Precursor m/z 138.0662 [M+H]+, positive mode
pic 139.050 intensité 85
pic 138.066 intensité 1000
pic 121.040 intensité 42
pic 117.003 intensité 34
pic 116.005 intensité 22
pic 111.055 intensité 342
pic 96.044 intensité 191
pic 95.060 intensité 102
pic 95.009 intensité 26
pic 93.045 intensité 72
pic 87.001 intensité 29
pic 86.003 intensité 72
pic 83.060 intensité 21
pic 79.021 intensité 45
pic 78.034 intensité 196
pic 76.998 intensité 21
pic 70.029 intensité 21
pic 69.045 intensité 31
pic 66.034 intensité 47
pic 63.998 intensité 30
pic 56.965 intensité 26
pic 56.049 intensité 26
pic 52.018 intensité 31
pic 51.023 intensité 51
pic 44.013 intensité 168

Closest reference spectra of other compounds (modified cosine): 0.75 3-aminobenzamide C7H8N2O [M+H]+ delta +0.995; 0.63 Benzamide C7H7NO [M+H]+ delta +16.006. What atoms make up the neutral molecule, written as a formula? C6H7N3O. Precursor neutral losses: H3N (ammonia) to 121.040, CHNO (isocyanic acid) to 95.060, CH3NO (formamide (or NH3 + CO)) to 93.045. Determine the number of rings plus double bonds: 5. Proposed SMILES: NC(=O)c1ccc(N)nc1. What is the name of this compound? 6-aminonicotinamide. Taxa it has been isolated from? Escherichia coli. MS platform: Orbitrap ID-X. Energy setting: merged NCE 20/45/60.
